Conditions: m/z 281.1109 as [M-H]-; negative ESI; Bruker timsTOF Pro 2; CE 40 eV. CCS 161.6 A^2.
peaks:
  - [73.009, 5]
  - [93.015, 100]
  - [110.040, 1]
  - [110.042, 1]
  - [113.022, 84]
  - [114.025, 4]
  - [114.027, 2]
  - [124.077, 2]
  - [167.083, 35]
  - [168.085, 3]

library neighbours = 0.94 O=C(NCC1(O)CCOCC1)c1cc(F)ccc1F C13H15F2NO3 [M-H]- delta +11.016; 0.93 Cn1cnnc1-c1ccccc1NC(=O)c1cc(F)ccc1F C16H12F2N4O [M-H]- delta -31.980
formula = C14H16F2N2O2
fragments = 167.083 C8H11N2O2-, 113.022 C6H3F2-, 93.015 C6H2F-
smiles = NC(=O)C1(NC(=O)c2cc(F)ccc2F)CCCCC1
